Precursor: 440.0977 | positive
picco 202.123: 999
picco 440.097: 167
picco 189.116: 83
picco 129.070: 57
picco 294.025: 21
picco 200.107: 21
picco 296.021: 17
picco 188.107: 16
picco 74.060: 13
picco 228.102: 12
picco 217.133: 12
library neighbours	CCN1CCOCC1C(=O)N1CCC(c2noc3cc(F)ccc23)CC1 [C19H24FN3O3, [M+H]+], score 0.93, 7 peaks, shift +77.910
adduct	[M+H]+
formula	C22H22BrN3O2
precursor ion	C22H23BrN3O2+
smiles	Brc1cccc(Cc2noc(CN3CCOC4(CCc5ccccc54)C3)n2)c1
instrument	Bruker timsTOF Pro 2
collision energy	20 eV
ccs	192.7
